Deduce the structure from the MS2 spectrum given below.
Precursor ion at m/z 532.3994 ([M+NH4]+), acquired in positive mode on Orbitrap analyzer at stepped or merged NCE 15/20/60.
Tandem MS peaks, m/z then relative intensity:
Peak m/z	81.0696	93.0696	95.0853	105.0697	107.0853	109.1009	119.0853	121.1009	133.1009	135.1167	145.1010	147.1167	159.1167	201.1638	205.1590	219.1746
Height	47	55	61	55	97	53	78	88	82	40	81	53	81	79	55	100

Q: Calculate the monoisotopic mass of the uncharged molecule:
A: 514.3658
Q: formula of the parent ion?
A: C32H54NO5+
Q: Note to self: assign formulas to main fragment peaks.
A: 219.1746 C15H23O+; 201.1638 C15H21+; 159.1167 C12H15+; 145.1010 C11H13+; 133.1009 C10H13+; 121.1009 C9H13+; 119.0853 C9H11+; 107.0853 C8H11+
Q: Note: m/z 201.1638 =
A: C15H21+
Q: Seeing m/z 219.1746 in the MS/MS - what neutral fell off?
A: C17H31NO4
Q: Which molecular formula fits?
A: C32H50O5
Q: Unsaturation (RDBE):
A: 8
Q: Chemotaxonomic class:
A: Lipids and lipid-like molecules > Prenol lipids > Triterpenoids
Q: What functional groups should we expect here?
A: ester, ketone, alcohol, epoxide, steroid-type tetracycle
Q: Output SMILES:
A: CC(=O)OC(CC(C)C1=C2CC(O)C3C4(C)CCC(=O)C(C)(C)C4CCC3(C)C2(C)CC1)C1OC1(C)C
Q: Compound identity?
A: Alisol B 23-acetate
Q: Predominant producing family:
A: Alismataceae
